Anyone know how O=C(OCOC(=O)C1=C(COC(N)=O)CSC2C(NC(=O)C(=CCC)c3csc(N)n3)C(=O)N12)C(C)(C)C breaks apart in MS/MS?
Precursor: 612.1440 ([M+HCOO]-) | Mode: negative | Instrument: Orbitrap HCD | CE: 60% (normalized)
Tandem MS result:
m/z:
101.060 57.975 174.067 149.072 180.023 208.055 158.072 207.011 165.049 177.067 236.050 162.067 167.028 163.021 97.994 153.049
int:
100 66 47 42 29 25 21 12 12 12 12 9 9 9 8 7
assignment:
[C5H9O2-] [CNS-] - [C8H9N2O-] [C7H6N3OS-] [C9H10N3OS-] - - [C8H9N2S-] - [C10H10N3O2S-] - [C7H7N2OS-] [C7H5N3S-] [C3H2N2S-] [C7H9N2S-]
